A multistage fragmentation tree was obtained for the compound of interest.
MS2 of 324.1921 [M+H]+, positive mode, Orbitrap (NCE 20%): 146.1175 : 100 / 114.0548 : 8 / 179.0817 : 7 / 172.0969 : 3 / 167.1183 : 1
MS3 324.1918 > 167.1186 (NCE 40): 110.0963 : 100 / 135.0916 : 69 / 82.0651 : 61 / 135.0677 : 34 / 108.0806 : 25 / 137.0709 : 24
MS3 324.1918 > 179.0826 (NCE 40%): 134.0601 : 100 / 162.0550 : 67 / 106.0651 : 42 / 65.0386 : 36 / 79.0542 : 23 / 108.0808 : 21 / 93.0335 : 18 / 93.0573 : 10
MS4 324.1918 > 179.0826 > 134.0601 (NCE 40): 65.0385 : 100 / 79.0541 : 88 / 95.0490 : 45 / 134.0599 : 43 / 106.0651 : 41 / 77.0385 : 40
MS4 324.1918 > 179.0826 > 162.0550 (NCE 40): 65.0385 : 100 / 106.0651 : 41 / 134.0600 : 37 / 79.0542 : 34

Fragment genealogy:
C16H26N3O4+ -(C7H11NO3)-> C9H15N2O+
C16H26N3O4+ -(C7H15NO2)-> C9H11N2O2+ -(CH3NO)-> C8H8NO+
C16H26N3O4+ -(C7H15NO2)-> C9H11N2O2+ -(H3N)-> C9H8NO2+
1. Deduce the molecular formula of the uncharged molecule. C16H25N3O4
2. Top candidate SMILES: CCc1c(C(=O)N2CCOCC2CCOC)[nH]c(C)c1C(N)=O
